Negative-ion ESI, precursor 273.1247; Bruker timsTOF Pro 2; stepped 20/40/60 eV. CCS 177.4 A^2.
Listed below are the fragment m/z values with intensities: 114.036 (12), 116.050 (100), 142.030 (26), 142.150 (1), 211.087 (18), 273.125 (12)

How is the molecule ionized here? [M-H]-. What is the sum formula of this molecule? C15H18N2O3. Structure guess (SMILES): COC1CC(CO)N(C(=O)Cc2ccc(C#N)cc2)C1.
